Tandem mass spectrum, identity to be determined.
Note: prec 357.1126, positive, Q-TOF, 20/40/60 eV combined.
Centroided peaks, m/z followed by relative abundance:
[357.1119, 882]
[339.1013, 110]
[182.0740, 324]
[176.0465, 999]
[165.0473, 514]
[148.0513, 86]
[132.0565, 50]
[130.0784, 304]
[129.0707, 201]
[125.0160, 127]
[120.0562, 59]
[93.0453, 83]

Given [M+H]+, one obtains M = 357.1126 - 1.0073 = 356.1053 Da.
Elemental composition C18H17ClN4O2 (+3.7 ppm, RDBE 12), picked from 106 formulas within 10 ppm.
Fragments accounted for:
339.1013 C18H16ClN4O+, loss of water (H2O)
182.0740 C10H13ClN+, loss of C8H5N3O2
165.0473 C10H10Cl+, loss of C8H8N4O2
148.0513 C7H6N3O+, loss of C11H12ClNO
130.0784 C10H10+, loss of C8H8ClN4O2
129.0707 C10H9+, loss of C8H9ClN4O2
125.0160 C7H6Cl+, loss of C11H12N4O2; chlorobenzyl
Possible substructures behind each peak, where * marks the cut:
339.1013 *c1c(C(=O)N2CCCC2c2ccc(Cl)cc2)cnc2c1cnn2C
182.0740 *N1CCCC1c1ccc(Cl)cc1
165.0473 *CCCC(*)c1ccc(Cl)cc1
148.0513 *c1cnc2c(cnn2C)c1O
We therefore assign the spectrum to Cn1ncc2c(O)c(C(=O)N3CCCC3c3ccc(Cl)cc3)cnc21, a compound of formula C18H17ClN4O2.
